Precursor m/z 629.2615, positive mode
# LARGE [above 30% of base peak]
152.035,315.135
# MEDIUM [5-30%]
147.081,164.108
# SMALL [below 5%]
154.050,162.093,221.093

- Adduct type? [2M+H]+
- Provide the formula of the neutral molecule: C17H18N2O4
- Identify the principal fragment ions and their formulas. 315.135 C17H19N2O4+; 221.093 C11H13N2O3+; 164.108 C10H14NO+; 152.035 C7H6NO3+; 147.081 C10H11O+
- Index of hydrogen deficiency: 10
- Does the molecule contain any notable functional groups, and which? amide; phenol; methoxy; benzene ring; pyridine; pyrrolidine
- Structure, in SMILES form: COc1cc(=O)[nH]cc1C(=O)N1CCCC1c1ccc(O)cc1
- What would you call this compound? 5-[2-(4-hydroxyphenyl)pyrrolidine-1-carbonyl]-4-methoxy-1,2-dihydropyridin-2-one
- MS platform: Bruker timsTOF Pro 2
- Which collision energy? 20/40/60 eV combined
- CCS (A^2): 236.7
